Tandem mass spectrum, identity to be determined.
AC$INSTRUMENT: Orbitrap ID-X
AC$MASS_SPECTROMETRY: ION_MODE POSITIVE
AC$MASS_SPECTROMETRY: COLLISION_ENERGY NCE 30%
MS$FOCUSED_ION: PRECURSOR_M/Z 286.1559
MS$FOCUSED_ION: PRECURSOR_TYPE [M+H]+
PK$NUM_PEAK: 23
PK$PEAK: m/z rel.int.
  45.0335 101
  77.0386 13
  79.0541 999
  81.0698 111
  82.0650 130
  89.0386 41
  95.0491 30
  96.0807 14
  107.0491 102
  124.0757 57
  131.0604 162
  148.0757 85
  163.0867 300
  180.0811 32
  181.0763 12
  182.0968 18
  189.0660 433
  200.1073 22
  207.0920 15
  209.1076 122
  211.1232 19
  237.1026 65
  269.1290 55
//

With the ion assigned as [M+H]+, the free molecule has mass 286.1559 - 1.0073 = 285.1486.
5 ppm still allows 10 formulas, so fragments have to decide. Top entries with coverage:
C13H20FN3O3 -0.9 ppm, 68%
C14H24NO3P -2.7 ppm, 57%
C7H21FN7O2P +2.8 ppm, 58%
C16H19N3O2 +3.1 ppm, 97%
Most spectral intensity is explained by C16H19N3O2; it sits at +3.1 ppm with RDBE 9.
With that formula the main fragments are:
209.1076 C14H13N2+, loss of C2H7NO2
189.0660 C10H9N2O2+, loss of C6H11N
163.0867 C9H11N2O+, loss of C7H9NO
131.0604 C8H7N2+, loss of C8H13NO2
82.0650 C5H8N+, loss of C11H12N2O2
81.0698 C6H9+, loss of C10H11N3O2
79.0541 C6H7+, loss of C10H13N3O2
This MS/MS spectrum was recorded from C1(c2nc(-c3ccc(COC)cc3)no2)CC(N)C2CC12, which has the formula C16H19N3O2.
